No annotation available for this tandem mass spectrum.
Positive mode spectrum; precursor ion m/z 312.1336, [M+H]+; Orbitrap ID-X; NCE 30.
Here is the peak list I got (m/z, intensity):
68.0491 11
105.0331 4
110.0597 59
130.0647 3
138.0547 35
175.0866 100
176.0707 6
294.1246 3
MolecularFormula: C17H17N3O3. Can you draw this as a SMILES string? Cc1noc(C)c1CC(=O)NCc1cc(-c2ccccc2)on1.
